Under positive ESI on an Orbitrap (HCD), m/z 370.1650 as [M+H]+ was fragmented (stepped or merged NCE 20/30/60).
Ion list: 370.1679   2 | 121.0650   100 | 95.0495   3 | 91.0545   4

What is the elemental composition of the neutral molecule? C21H23NO5
Any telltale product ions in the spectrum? 121.0650 = methoxybenzyl; 91.0545 = benzyl/tropylium
Suggested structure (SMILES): COc1ccc(CN2CC3c4ccc(OC)cc4OCC3(C(=O)O)C2)cc1
